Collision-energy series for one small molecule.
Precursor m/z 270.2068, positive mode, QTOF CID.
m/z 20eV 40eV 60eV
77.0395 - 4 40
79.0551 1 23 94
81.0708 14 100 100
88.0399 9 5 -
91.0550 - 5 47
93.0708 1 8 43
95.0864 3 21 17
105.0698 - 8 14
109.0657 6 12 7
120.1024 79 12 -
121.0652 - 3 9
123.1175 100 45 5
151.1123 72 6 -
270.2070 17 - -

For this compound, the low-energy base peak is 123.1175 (C9H15+) and the high-energy base peak is 81.0708 (C6H9+).
1. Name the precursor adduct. [M+H]+
2. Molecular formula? C15H27NO3
3. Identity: N-(2-hydroxy-3-methoxypropyl)-N,2,2-trimethyl-3-(2-methylprop-1-en-1-yl)cyclopropane-1-carboxamide
4. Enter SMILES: COCC(O)CN(C)C(=O)C1C(C=C(C)C)C1(C)C
